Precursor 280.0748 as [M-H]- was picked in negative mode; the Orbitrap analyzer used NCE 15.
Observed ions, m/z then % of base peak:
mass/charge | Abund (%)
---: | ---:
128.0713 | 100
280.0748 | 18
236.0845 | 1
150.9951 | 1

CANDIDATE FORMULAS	C14H16ClNO3 (+0.7 ppm), C13H8FN7 (-1.6 ppm), C10H17FNO5P (-2.7 ppm), C10H17F2N3S2 (-4.0 ppm), C8H17ClN5O2P (+4.4 ppm); 18 CHNOPSFCl formulas within 5 ppm
FORMULA	C14H16ClNO3
GROUPS	carboxylic acid, amide, benzene ring, aryl chloride
SMILES	O=C(O)CN(CC1CC1)C(=O)Cc1ccc(Cl)cc1
